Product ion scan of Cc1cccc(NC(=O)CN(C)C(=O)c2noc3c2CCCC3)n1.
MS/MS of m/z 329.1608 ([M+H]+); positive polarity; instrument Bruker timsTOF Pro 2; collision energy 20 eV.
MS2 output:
109.077	49	C6H9N2+
124.076	15	C7H10NO+
193.098	69	C10H13N2O2+
221.093	87	C11H13N2O3+
258.124	26
311.151	100	C17H19N4O2+
329.162	53	C17H21N4O3+
